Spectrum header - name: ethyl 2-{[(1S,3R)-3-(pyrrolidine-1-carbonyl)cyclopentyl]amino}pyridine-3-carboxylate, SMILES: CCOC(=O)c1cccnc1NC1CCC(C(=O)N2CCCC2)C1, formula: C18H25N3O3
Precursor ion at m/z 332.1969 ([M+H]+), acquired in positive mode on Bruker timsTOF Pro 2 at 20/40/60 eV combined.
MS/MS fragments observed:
93.0452: 6 | 98.0604: 19 | 121.0400: 20 | 149.0348: 6 | 166.1230: 10 | 167.0818: 6 | 169.0763: 7 | 171.0919: 4 | 187.0507: 6 | 187.0869: 6 | 197.0714: 5 | 215.0819: 83 | 261.1235: 19 | 268.1446: 8 | 286.1553: 5 | 332.1972: 100
